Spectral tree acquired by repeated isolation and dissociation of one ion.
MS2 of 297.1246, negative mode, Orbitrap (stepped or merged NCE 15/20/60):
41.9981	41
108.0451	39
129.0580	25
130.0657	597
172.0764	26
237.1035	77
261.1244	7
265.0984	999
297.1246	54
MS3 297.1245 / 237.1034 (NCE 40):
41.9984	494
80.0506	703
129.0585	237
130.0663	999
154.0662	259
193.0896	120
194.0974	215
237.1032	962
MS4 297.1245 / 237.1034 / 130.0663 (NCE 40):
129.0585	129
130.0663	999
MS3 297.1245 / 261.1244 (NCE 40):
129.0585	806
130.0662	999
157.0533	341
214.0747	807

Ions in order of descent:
C17H17N2O3-, minus C2H4O2 gives C15H13N2O-, minus C6H5NO gives C9H8N-
C17H17N2O3-, minus C3 gives C14H17N2O3-
1. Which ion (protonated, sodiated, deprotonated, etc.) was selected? [M-H]-
2. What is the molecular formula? C17H18N2O3
3. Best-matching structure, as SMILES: O(C)CC(NC(=O)c1cc2cccc(C)c2[nH]1)c1ccco1
